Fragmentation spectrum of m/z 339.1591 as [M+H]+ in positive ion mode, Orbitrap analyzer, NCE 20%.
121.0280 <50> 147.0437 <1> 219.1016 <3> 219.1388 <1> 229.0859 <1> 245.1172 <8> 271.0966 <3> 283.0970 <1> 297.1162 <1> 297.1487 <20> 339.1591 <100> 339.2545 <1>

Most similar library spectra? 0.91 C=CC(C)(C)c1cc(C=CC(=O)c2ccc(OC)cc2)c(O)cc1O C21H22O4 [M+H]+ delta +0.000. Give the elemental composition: C21H22O4. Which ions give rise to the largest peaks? 297.1487 C19H21O3+, 245.1172 C15H17O3+, 121.0280 C7H5O2+. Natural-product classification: Shikimates and Phenylpropanoids > Flavonoids > Chalcones. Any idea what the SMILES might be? C(C)(C(=C)C)c1cc(C=CC(=O)c2ccc(O)cc2)c(OC)cc1O. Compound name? Licochalcone E. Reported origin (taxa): Glycyrrhiza inflata, Glycyrrhiza glabra.
